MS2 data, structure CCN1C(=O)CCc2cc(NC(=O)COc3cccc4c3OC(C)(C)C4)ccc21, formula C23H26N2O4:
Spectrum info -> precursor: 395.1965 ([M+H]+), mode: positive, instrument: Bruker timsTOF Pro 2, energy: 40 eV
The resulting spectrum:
major [> 30 %]: 231.114 [C13H15N2O2+]. moderate [5–30 %]: 189.110 / 190.111 [C11H14N2O+] / 188.108 [C12H14NO+] / 203.119 [C12H15N2O+] / 203.082 [C11H11N2O2+] / 191.118 [C11H15N2O+] / 135.045 [C8H7O2+] / 164.084 [C10H12O2+] / 395.197 [C23H27N2O4+].
CCS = 208.3
